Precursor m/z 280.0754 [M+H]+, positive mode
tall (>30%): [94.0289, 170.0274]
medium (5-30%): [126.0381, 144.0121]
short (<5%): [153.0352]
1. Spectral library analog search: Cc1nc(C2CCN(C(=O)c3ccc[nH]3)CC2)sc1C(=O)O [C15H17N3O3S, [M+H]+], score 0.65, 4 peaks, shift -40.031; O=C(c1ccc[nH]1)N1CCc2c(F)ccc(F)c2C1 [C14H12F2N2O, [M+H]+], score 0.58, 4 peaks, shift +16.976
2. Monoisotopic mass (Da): 279.0678
3. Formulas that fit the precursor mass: C12H13N3O3S (+1.3 ppm), C7H8F3N7O2 (-3.7 ppm), C9H12ClF2N5O (-6.2 ppm), C14H14ClNO3 (+6.8 ppm); 39 CHNOPSFCl formulas within 10 ppm
4. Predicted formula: C12H13N3O3S
5. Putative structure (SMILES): C(=O)(O)c1sc(C(C)NC(=O)c2ccc[nH]2)nc1C
6. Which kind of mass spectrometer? Bruker timsTOF Pro 2
7. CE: 40 eV
8. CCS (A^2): 160.0
